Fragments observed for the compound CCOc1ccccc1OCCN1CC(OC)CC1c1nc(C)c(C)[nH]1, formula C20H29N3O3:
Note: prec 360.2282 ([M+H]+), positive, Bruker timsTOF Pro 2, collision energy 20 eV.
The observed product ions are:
minor (≤ 5 %): 328.2028 | intermediate (5–30 %): 97.0766 / 232.1339 | dominant (> 30 %): 264.1598 / 360.2286
Ion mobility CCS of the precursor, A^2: 181.6
